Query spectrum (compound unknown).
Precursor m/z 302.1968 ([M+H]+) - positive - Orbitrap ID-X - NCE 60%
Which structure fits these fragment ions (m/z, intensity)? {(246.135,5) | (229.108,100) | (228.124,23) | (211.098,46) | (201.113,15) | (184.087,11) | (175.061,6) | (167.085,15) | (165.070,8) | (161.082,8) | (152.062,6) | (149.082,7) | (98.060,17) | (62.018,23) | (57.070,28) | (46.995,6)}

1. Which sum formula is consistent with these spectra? C16H23N5O
2. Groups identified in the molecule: amide, aniline nitrogen, pyridine, pyrrolidine, imidazole
3. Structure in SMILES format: Cn1c(N2CCC(C(=O)NC(C)(C)C)C2)nc2cccnc21
